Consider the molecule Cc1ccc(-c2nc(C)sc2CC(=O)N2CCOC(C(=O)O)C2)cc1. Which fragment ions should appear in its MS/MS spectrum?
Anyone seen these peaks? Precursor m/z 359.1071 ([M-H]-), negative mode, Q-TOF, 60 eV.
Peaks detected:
tall (> 30 %): 130.0506 [C5H8NO3-]. medium (5–30 %): 187.0460 [C11H9NS-], 115.0548, 185.0297. short (≤ 5 %): 85.0114, 228.0458, 159.0254, 131.0482.
Ion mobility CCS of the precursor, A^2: 249.2
